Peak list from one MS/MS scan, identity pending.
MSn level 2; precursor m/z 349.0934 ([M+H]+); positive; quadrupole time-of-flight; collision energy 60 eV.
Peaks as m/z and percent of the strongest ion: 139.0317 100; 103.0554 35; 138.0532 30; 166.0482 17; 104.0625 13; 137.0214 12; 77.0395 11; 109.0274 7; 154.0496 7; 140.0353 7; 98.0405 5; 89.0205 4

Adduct [M+H]+ -> M = 349.0934 - 1.0073 = 348.0861 Da
Mass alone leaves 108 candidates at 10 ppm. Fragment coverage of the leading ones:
C10H13F5N4O4 +1.2 ppm, 100%
C15H13FN4O5 -2.5 ppm, 100%
C15H16ClF3N2O2 +2.5 ppm, 100%
Coverage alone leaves C15H16ClF3N2O2 and C10H13F5N4O4 tied. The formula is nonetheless C15H16ClF3N2O2 (+2.5 ppm, RDBE 7).
Explaining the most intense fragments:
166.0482 C6H7F3NO+, loss of C9H10ClNO
138.0532 C5H7F3N+, loss of C10H10ClNO2
137.0214 C5H4F3O+, loss of C10H13ClN2O
89.0205 C4H3F2+, loss of C11H14ClFN2O2
Bond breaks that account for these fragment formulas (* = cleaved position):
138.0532 *C1CN(*)CC1C(F)(F)F
The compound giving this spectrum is (3S,4S)-1-[2-(2-chloro-3-methylphenyl)acetyl]-4-(trifluoromethyl)pyrrolidine-3-carboxamide, C15H16ClF3N2O2, SMILES Cc1cccc(CC(=O)N2CC(C(N)=O)C(C(F)(F)F)C2)c1Cl.
